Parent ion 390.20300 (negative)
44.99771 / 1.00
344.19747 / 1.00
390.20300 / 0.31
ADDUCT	[M+HCOO]-
FORMULA	C19H27N3O3
FRAGMENTS	344.19747 C19H26N3O3-
RDBE	8
SMILES	NC(=O)c1cccc(C(=O)NC2CCN(C3CCCCC3O)CC2)c1
INSTRUMENT	Orbitrap ID-X
COLLISION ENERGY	15% (normalized)
